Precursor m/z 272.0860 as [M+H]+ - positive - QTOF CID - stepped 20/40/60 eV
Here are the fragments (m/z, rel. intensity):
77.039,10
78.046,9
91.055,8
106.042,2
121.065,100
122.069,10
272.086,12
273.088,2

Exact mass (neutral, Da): 271.0779. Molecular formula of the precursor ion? C14H14N3OS+. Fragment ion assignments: 121.065 C8H9O+; 78.046 C6H6+; 77.039 C6H5+. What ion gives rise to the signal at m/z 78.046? C6H6+. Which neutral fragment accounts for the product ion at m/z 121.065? C6H5N3S. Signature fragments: 121.065 = methoxybenzyl, 91.055 = benzyl/tropylium, 77.039 = phenyl. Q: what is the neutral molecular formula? C14H13N3OS. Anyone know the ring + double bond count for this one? 10. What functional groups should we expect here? methoxy; aniline nitrogen; benzene ring; thiophene; pyrimidine. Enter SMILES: COc1ccc(CNc2ncnc3ccsc23)cc1. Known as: N-[(4-methoxyphenyl)methyl]thieno[3,2-d]pyrimidin-4-amine.
